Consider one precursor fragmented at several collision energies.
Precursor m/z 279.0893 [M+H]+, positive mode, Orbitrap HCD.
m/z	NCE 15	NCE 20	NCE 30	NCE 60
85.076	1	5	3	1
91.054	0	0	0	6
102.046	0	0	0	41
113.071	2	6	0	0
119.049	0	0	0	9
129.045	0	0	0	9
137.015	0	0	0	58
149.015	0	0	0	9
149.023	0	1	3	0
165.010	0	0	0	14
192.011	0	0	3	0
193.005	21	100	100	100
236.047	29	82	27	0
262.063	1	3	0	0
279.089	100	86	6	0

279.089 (C14H16ClN2O2+) dominates at low energy and 193.005 (C10H6ClO2+) at high energy.
FRAGMENTS	236.047 C12H11ClNO2+, 193.005 C10H6ClO2+, 165.010 C9H6ClO+, 137.015 C8H6Cl+, 102.046 C8H6+
FORMULA	C14H15ClN2O2
SMILES	Cc1c(C(=O)N2CCNCC2)oc2c(Cl)cccc12
